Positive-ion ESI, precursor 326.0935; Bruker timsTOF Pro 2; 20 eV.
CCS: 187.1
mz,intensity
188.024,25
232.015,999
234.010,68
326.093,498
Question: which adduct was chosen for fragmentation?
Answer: [M+Na]+
Question: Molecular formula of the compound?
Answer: C15H17N3O2S
Question: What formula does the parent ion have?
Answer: C15H17N3NaO2S+
Question: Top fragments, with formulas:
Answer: 234.010 C11H5N3NaS+; 232.015 C8H7N3NaO2S+
Question: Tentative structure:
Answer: Cn1cc(-c2nc(C(=O)OC3CC4CCC3C4)cs2)cn1
